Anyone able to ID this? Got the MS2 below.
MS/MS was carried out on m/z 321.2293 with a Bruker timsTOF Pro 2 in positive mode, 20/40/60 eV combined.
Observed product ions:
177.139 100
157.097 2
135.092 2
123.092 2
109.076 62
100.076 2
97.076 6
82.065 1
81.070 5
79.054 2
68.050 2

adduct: [M+H]+
formula: C17H28N4O2
smiles: COC1CC(C(N)=O)N(Cc2cn(C)nc2C2CCCCC2)C1
